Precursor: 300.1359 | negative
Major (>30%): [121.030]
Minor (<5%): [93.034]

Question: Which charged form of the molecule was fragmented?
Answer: [M-H]-
Question: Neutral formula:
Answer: C16H19N3O3
Question: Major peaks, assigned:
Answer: 121.030 C7H5O2-
Question: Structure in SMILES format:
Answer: CC(C)n1cc(C(=O)N2CCOc3cc(O)ccc3C2)cn1
Question: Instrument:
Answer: Bruker timsTOF Pro 2
Question: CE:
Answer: 40 eV
Question: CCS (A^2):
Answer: 174.8
